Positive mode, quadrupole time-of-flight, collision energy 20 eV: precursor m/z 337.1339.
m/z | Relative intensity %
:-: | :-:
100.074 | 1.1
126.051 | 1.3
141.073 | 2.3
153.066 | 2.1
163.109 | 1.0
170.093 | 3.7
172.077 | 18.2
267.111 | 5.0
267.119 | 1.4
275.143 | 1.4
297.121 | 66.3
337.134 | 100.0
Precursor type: [M+Na]+. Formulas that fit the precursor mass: C15H20F2N2O3 (+1.5 ppm), C18H19FN2O2 (+5.2 ppm), C13H17F3N6 (-6.4 ppm); 39 CHNOPSFCl formulas within 10 ppm. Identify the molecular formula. C15H20F2N2O3. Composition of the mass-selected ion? C15H20F2N2NaO3+. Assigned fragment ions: 297.121 C15H18N2NaO3+, 267.111 C14H16N2NaO2+, 170.093 C10H13NNa+. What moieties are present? amide, methoxy, aniline nitrogen, benzene ring, pyrrolidine. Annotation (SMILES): COCCC(=O)NC1CCN(c2ccccc2OC(F)F)C1.
